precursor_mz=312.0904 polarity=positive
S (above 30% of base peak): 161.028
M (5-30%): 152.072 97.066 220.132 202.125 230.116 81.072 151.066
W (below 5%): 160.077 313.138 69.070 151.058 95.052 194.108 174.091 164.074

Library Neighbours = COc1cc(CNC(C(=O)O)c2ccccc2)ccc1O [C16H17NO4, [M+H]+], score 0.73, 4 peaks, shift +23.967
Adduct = [M+H-CH3OH]+
Candidate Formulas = C15H21NO6S (+1.1 ppm), C13H23F2NO3S2 (+1.7 ppm), C11H17N7O4S (+8.9 ppm); 66 CHNOPSFCl formulas within 10 ppm
Formula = C15H21NO6S
Fragments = 161.028 C6H9O3S+, 152.072 C5H14NO2S+, 151.066 C5H13NO2S+, 97.066 C6H9O+, 69.070 C5H9+
Smiles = COC(=O)c1cccc(OC)c1NS(=O)(=O)CC1CCCCO1
Instrument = Bruker timsTOF Pro 2
Collision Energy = 20 eV
